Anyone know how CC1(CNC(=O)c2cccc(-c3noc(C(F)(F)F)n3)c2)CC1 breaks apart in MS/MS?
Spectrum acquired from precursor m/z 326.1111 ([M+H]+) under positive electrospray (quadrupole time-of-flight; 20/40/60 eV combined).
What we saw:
90.035 <4>,
116.037 <9>,
144.033 <11>,
151.087 <6>,
193.021 <3>,
241.023 <100>,
258.049 <6>,
326.111 <47>
